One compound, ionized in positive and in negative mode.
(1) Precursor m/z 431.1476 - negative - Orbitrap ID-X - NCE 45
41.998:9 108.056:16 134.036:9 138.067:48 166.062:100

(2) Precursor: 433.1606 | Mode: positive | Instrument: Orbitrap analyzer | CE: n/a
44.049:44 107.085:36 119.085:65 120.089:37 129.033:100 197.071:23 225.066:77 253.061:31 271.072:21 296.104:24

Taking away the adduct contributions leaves 432.1549 from 431.1476 as [M-H]-, 432.1533 from 433.1606 as [M+H]+.
1. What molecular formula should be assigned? C22H20N6O4
2. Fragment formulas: from the [M+H]+ precursor, 253.061 C14H9N2O3+; 225.066 C13H9N2O2+; 197.071 C12H9N2O+; 129.033 C9H5O+; 44.049 C2H6N+
3. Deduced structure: Cc1cnc(NC(=O)c2cc(Oc3cnc(C(=O)N(C)C)nc3)c3cc(C)oc3c2)cn1
